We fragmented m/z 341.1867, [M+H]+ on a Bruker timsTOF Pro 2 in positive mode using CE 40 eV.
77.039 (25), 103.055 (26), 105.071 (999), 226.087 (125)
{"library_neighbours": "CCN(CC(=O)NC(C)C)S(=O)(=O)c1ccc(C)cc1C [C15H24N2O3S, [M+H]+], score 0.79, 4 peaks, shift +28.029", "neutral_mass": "340.1787", "candidate_formulas": "C20H24N2O3 (+2.1 ppm), C18H29O4P (-2.7 ppm), C11H29N6O2PS (-4.7 ppm), C17H25F5O (-9.2 ppm), C10H28N8OS2 (-9.8 ppm); 41 CHNOPSFCl formulas within 10 ppm", "formula": "C20H24N2O3", "fragments": "226.087 C14H12NO2+; 105.071 C8H9+", "diagnostic_ions": "77.039 = phenyl", "rdbe": "10", "smiles": "COC1CCN(C(=O)c2cccn(Cc3cccc(C)c3)c2=O)CC1"}
